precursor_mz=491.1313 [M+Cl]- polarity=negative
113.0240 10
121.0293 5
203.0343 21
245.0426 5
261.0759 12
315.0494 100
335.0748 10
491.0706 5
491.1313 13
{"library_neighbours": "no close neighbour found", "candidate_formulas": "C25H26ClFN2O3 (+0.7 ppm), C11H25F5N10S2 (-1.4 ppm), C19H24N10S2 (-1.7 ppm), C21H28O11 (-2.8 ppm); 133 CHNOPSFCl formulas within 5 ppm", "formula": "C21H28O11", "fragments": "261.0759 C14H13O5-, 203.0343 C11H7O4-, 113.0240 C5H5O3-", "instrument": "Orbitrap ID-X", "collision_energy": "20% (normalized)"}
